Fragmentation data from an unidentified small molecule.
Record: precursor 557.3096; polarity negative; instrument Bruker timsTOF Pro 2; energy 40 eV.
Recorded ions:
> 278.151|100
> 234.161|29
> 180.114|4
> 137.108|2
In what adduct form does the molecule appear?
[2M-H]-
Which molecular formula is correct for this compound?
C14H21N3O3
Structure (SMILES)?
CCCn1nc(C)c(C(=O)N2CCC(C(=O)O)C2)c1C
